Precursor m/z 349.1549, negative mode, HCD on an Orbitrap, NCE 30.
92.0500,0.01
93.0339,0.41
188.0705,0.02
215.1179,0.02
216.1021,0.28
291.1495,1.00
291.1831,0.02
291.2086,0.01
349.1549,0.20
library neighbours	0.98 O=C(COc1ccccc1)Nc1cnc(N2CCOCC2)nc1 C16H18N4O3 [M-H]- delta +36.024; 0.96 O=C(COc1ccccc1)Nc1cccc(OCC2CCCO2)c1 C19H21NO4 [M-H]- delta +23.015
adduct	[M-H]-
formula	C21H22N2O3
precursor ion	C21H21N2O3-
groups	amide, benzene ring
smiles	O=C(COc1ccccc1)Nc1ccc2c(c1)N(C(=O)C1CC1)CCC2
